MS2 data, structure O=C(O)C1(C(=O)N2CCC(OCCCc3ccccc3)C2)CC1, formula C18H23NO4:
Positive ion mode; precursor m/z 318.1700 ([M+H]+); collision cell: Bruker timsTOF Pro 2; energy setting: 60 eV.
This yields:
**SMALL PEAKS [up to 5%]** 113.024 [C5H5O3+], 70.066 [C4H8N+], 128.062 [C10H8+], 97.029 [C5H5O2+]
**MID-SIZE PEAKS [5 to 30%]** 95.014 [C5H3O2+], 117.071 [C9H9+]
**BIG PEAKS [over 30%]** 91.055 [C7H7+]
Ion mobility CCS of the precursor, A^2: 171.2
